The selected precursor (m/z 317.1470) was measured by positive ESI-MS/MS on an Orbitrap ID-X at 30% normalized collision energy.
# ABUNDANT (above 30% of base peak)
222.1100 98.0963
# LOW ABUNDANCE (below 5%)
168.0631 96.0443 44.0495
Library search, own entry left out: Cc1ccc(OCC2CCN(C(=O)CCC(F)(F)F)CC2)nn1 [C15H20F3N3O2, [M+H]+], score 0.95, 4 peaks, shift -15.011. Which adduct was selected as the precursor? [M+H]+. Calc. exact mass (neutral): 316.1399. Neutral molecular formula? C15H19F3N2O2. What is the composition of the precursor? C15H20F3N2O2+. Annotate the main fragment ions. 222.1100 C10H15F3NO+; 168.0631 C6H9F3NO+; 98.0963 C6H12N+. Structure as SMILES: O=C(CCC(F)(F)F)N1CCCC(COc2ccncc2)C1.
